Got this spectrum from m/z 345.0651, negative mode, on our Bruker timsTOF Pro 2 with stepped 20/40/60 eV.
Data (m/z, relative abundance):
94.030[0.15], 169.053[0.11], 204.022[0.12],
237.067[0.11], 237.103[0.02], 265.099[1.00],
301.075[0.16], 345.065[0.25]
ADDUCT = [M-H]-
FORMULA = C17H15ClN2O4
GROUPS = carboxylic acid; amide; benzene ring; pyridine; pyrrolidine; aryl chloride
SMILES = O=C(O)C1CCCN1C(=O)c1ccc(Oc2ccncc2)c(Cl)c1
NAME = 1-[3-chloro-4-(pyridin-4-yloxy)benzoyl]pyrrolidine-2-carboxylic acid
